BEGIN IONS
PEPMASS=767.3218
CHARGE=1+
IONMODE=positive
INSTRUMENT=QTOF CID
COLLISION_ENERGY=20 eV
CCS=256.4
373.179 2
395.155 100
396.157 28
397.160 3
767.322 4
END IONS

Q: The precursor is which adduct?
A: [2M+Na]+
Q: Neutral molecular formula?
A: C18H23F3N2O3
Q: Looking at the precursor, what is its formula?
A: C36H46F6N4NaO6+
